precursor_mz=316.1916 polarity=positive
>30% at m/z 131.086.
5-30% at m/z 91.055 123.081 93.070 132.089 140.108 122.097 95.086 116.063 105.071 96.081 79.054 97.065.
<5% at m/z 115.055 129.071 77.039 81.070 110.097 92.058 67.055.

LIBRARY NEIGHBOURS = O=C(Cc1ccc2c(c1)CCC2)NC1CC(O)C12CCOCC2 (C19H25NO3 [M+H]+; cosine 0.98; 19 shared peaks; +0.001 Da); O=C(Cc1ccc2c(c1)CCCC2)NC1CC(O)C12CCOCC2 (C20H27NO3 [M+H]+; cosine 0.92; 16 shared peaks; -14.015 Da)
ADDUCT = [M+H]+
FORMULA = C19H25NO3
GROUPS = amide, alcohol, benzene ring
SMILES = c1cc(CC(=O)NC2CC(O)C23CCOCC3)cc(C2CC2)c1
INSTRUMENT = Bruker timsTOF Pro 2
COLLISION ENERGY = 40 eV
CCS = 176.6
